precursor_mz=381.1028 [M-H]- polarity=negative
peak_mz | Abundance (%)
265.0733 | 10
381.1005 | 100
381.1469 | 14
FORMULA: C19H18N4O3S
FRAGMENTS: 265.0733 C14H9N4O2-
SMILES: CSc1ccccc1C(=O)Nc1nn(C)c2c1C(c1ccco1)CC(=O)N2
INSTRUMENT: Orbitrap ID-X
COLLISION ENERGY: NCE 20%
